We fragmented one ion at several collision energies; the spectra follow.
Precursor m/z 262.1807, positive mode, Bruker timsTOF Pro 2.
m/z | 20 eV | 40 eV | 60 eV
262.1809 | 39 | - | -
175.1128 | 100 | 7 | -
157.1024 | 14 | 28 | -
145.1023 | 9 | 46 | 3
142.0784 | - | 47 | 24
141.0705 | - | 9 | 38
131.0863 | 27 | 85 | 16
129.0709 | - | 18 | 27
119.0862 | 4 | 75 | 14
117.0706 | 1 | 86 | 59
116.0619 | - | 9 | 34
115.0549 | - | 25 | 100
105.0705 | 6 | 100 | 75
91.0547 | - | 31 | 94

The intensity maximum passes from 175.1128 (C12H15O+) at low energy to 115.0549 (C9H7+) at high energy.
Adduct	[M+H]+
Fragments	175.1128 C12H15O+, 157.1024 C12H13+, 145.1023 C11H13+, 142.0784 C11H10+, 141.0705 C11H9+, 131.0863 C10H11+, 129.0709 C10H9+, 119.0862 C9H11+
Formula	C16H23NO2
Smiles	Cc1ccccc1C1(C(=O)NC(C)C)CCOCC1
